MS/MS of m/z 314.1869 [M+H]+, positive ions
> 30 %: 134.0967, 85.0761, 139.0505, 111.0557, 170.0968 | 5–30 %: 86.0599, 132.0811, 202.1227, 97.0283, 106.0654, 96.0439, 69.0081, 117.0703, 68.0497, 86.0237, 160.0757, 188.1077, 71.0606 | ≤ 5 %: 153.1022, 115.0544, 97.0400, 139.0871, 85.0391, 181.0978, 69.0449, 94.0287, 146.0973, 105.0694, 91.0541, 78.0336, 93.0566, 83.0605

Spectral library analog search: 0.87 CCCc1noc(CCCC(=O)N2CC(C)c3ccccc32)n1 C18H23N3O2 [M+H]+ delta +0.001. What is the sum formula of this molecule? C18H23N3O2. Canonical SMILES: CCCc1noc(CCCC(=O)Nc2ccc3c(c2)CCC3)n1. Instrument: Bruker timsTOF Pro 2. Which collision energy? 40 eV. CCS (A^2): 181.8.
